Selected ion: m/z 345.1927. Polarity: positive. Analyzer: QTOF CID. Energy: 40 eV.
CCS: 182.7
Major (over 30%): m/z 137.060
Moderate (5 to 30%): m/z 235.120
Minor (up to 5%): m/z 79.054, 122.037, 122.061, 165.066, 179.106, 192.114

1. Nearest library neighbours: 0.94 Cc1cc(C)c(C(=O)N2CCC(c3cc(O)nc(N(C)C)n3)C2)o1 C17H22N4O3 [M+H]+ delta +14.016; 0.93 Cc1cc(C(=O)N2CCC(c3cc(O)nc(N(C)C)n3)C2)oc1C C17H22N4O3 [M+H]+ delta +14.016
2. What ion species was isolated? [M+H]+
3. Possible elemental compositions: C18H24N4O3 (+1.7 ppm), C18H32O2S2 (+3.1 ppm), C12H26F2N4O5 (-4.9 ppm), C13H30F2N4S2 (-7.5 ppm); 43 CHNOPSFCl formulas within 10 ppm
4. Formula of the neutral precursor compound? C18H24N4O3
5. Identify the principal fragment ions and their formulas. 235.120 C11H15N4O2+, 192.114 C10H14N3O+, 137.060 C8H9O2+
6. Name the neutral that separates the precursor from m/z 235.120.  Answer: C7H10O
7. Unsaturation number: 9
8. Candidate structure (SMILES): o1c(CC)cc(C)c1C(=O)N1CCC(c2cc(O)nc(N(C)C)n2)C1
